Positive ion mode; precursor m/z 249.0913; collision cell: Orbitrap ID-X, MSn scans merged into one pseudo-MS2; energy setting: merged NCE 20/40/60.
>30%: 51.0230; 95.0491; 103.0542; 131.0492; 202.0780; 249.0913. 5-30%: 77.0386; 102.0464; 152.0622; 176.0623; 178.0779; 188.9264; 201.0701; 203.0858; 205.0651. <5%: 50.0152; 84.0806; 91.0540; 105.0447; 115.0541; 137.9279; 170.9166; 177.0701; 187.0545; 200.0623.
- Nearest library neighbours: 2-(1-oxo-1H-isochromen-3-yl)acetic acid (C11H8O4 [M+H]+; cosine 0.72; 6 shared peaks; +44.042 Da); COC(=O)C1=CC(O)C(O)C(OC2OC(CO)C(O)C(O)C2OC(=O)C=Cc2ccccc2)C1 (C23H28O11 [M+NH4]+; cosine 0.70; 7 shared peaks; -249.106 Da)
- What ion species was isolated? [M+H-H2O]+
- Formulas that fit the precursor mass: C17H14O3 (+1.1 ppm), C5H14F4N6S (+3.4 ppm), C12H15ClN4O (+4.3 ppm); 15 CHNOPSFCl formulas within 5 ppm
- What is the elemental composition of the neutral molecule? C17H14O3
- Identify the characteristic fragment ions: 91.0540 = benzyl/tropylium; 77.0386 = phenyl
- Structure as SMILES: c1ccc(O)c(C=CC(=O)C=Cc2ccccc2O)c1
- Exam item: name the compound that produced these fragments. 2-HBA
